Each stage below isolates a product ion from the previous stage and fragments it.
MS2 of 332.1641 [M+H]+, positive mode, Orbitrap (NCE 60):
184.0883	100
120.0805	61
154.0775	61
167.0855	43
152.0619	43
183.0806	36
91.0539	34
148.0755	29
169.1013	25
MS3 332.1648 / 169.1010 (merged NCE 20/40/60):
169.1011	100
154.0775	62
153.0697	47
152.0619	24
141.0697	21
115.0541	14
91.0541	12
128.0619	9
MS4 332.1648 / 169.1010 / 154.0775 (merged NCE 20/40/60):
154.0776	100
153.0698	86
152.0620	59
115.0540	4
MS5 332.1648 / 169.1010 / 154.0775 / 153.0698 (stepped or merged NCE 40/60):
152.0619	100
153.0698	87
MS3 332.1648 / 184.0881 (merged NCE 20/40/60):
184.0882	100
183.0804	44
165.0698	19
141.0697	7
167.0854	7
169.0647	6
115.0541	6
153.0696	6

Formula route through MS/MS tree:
C22H22NO2+, minus C9H9NO2 gives C13H13+, minus CH3 gives C12H10+, minus H gives C12H9+
C22H22NO2+, minus C9H10NO gives C13H12O+
1. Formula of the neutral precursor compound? C22H21NO2
2. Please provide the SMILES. Cc1ccc(-c2ccc(OCC(=O)Nc3cccc(C)c3)cc2)cc1
